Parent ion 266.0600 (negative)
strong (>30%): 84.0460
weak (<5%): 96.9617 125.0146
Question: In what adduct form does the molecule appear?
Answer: [M-H]-
Question: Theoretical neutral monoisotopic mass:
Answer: 267.0662
Question: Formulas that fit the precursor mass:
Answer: C10H15ClFNO4 (-0.3 ppm), C14H9F4N (+0.6 ppm), C13H14ClNO3 (+4.0 ppm), C8H12ClF2N5O (-9.6 ppm); 30 CHNOPSFCl formulas within 10 ppm
Question: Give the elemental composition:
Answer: C13H14ClNO3
Question: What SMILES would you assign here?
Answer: O=C(O)C1(C(=O)NCCc2ccccc2Cl)CC1
Question: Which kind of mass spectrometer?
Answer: Bruker timsTOF Pro 2
Question: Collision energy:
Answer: 60 eV
Question: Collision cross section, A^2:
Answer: 163.2
